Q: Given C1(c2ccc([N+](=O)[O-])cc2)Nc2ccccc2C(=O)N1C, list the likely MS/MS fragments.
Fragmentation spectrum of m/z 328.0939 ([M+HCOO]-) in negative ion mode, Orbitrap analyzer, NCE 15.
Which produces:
44.9977	8
45.9930	3
92.0263	3
122.0244	9
159.0558	57
177.0664	45
203.0456	3
282.0880	100
